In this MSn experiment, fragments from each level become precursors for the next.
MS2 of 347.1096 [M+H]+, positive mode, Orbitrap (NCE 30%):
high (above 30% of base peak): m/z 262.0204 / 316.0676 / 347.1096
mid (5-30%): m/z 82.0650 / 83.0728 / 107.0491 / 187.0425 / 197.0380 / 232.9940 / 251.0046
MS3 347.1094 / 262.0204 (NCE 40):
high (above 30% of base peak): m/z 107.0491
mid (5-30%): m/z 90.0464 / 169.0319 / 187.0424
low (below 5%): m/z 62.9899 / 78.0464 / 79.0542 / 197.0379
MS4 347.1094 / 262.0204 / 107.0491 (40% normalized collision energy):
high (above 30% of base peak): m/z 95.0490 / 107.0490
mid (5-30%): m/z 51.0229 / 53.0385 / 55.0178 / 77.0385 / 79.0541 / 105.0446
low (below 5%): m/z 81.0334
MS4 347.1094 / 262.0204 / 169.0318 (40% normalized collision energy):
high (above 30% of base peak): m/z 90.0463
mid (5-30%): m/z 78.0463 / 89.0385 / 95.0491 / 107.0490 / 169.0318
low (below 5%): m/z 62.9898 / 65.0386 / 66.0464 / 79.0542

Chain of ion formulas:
C14H23N2O4S2+, minus C5H11N gives C9H12NO4S2+, minus CH3NO2S gives C8H9O2S+
1. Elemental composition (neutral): C14H22N2O4S2
2. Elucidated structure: CNC1CCN(S(=O)(=O)c2cc(S(C)(=O)=O)ccc2C)CC1
